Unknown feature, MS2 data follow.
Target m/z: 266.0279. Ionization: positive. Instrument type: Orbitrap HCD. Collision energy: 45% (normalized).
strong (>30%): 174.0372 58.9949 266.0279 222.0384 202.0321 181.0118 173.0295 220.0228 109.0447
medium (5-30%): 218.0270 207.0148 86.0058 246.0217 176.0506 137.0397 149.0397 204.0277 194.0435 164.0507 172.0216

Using [M+H]+, the arithmetic 266.0279 - 1.0073 gives 265.0206 Da for M.
Mass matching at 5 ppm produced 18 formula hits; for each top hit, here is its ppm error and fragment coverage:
C12H8FNO3S -1.0 ppm, 100%
C7H9ClFN5OS +2.2 ppm, 78%
C6H9FN5O2PS +2.9 ppm, 81%
Annotation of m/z 204.0277 as C11H7FNS+ requires C12H8FNO3S; C6H9FN5O2PS cannot supply it.
Consensus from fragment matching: C12H8FNO3S (-1.0 ppm error, RDBE 9).
Interpretation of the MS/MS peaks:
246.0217 C12H8NO3S+, loss of hydrogen fluoride (FH)
222.0384 C11H9FNOS+, loss of carbon dioxide (CO2)
220.0228 C11H7FNOS+, loss of formic acid (or H2O + CO) (CH2O2)
218.0270 C11H8NO2S+, loss of CHFO
202.0321 C11H8NOS+, loss of CHFO2
174.0372 C10H8NS+, loss of C2HFO3
173.0295 C10H7NS+, loss of C2H2FO3
109.0447 C7H6F+, loss of C5H3NO3S; fluorobenzyl
86.0058 C3H4NS+, loss of C9H5FO3
Here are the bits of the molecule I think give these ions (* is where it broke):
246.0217 *c1cc(C=Cc2ncc(C(=O)O)s2)ccc1O
222.0384 *c1cnc(C=Cc2ccc(O)c(F)c2)s1
220.0228 *c1cnc(C=Cc2ccc(O)c(F)c2)s1
202.0321 *c1cnc(C=Cc2ccc(O)c(*)c2)s1
Everything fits O=C(O)c1cnc(C=Cc2ccc(O)c(F)c2)s1, a C12H8FNO3S molecule.
